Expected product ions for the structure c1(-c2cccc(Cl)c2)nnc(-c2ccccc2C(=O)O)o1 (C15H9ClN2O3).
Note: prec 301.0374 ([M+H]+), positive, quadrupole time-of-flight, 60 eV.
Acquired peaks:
strong (>30%): 111.000
medium (5-30%): 75.023 138.995 139.005
weak (<5%): 74.015 84.984
